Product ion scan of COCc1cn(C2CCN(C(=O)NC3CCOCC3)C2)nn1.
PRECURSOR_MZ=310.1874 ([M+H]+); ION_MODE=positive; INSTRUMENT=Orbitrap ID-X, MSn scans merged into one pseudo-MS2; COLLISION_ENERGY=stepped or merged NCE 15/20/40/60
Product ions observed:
strong (>30%): 70.0650 [C4H8N+] 181.0971 [C9H13N2O2+] 197.1284 [C10H17N2O2+] 310.1872 [C14H24N5O3+] 112.0392 [C5H6NO2+] 123.0916 [C7H11N2+]
medium (5-30%): 67.0542 [C5H7+] 96.0443 [C5H6NO+] 94.0651 [C6H8N+] 71.0491 [C4H7O+] 56.0131 [C2H2NO+] 113.0708 [C5H9N2O+]
